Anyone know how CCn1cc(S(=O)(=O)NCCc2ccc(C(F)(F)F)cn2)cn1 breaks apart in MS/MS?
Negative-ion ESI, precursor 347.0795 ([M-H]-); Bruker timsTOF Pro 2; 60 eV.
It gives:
160.038 100 C7H5F3N-
138.016 5 C7H2F2N-
120.023 4 C2H6N3OS-
118.066 4
90.034 16 C6H4N-
77.966 5 NO2S-
